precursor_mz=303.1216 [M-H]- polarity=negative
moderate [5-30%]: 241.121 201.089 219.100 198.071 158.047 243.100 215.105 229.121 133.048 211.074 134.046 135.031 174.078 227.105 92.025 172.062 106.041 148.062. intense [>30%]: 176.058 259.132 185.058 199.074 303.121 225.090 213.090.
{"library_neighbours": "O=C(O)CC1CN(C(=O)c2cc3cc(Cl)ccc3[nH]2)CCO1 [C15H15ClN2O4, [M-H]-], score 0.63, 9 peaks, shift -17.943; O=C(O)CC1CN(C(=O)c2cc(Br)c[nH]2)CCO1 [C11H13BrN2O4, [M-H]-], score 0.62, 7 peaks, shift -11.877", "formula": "C13H16N6O3", "fragments": "259.132 C12H15N6O-; 225.090 C11H9N6-; 213.090 C10H9N6-; 199.074 C9H7N6-; 185.058 C8H5N6-", "neutral_losses": "CO2 (carbon dioxide) to 259.132", "smiles": "Nc1c(N2CCOC(CC(=O)O)C2)ncnc1-n1cccn1", "instrument": "Bruker timsTOF Pro 2", "collision_energy": "20/40/60 eV combined", "ccs": "173.2"}
